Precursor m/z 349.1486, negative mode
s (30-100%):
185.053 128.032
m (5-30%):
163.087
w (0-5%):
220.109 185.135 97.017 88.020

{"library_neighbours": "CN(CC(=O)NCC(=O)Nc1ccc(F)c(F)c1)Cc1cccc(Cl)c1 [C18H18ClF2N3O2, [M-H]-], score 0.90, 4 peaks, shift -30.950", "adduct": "[M-H]-", "formula": "C17H20F2N4O2", "precursor_ion": "C17H19F2N4O2-", "fragments": "185.053 C8H7F2N2O-, 163.087 C9H11N2O-, 128.032 C6H4F2N-", "smiles": "Cc1nn(C)c(C)c1CCC(=O)NCC(=O)Nc1ccc(F)c(F)c1", "instrument": "Bruker timsTOF Pro 2", "collision_energy": "40 eV", "ccs": "179.9"}
